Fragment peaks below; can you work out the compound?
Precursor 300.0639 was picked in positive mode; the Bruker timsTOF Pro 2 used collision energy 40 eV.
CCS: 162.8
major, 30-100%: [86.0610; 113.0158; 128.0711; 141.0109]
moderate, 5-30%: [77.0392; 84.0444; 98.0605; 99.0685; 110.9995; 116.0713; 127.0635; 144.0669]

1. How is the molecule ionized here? [M+H]+
2. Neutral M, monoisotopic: 299.0561
3. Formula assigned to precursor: C13H15ClNO5+
4. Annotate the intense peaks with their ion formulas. 141.0109 C7H6ClO+, 113.0158 C6H6Cl+, 86.0610 C4H8NO+
5. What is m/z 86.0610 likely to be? C4H8NO+
6. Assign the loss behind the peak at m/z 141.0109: C6H9NO4
7. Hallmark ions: 77.0392 = phenyl
8. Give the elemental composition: C13H14ClNO5
9. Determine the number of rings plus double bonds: 7
10. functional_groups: carboxylic acid, amide, benzene ring, morpholine, aryl chloride
11. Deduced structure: c1ccc(OCC(=O)N2CCOC(C(=O)O)C2)c(Cl)c1
12. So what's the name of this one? 4-[2-(2-chlorophenoxy)acetyl]morpholine-2-carboxylic acid
